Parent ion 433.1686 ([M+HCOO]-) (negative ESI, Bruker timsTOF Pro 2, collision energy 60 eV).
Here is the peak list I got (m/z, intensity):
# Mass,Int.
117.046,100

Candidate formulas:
C14H32N2O6S2 (+0.6 ppm), C23H21FN4O (+1.2 ppm), C14H30ClFN4O3S (-1.9 ppm), C12H27ClF2N8S (-8.2 ppm); 101 CHNOPSFCl formulas within 10 ppm
Formula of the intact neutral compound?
C23H21FN4O
Structure, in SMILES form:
O=C(NCc1ccccc1)NC(Cn1cnc2ccccc21)c1ccc(F)cc1
